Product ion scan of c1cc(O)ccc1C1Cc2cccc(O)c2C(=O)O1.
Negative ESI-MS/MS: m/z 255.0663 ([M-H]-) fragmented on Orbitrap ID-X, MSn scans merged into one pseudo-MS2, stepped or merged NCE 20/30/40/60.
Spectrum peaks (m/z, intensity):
mz 92.0268 | I 3 | label C6H4O-
mz 93.0345 | I 3 | label C6H5O-
mz 115.0554 | I 4
mz 119.0503 | I 4 | label C8H7O-
mz 143.0502 | I 10
mz 167.0501 | I 4
mz 169.0658 | I 9
mz 180.0579 | I 4 | label C13H8O-
mz 181.0657 | I 3 | label C13H9O-
mz 196.0524 | I 5 | label C13H8O2-
mz 208.0524 | I 4 | label C14H8O2-
mz 209.0602 | I 14 | label C14H9O2-
mz 210.0681 | I 3 | label C14H10O2-
mz 211.0758 | I 100 | label C14H11O2-
mz 237.0548 | I 4 | label C15H9O3-
mz 255.0652 | I 9 | label C15H11O4-
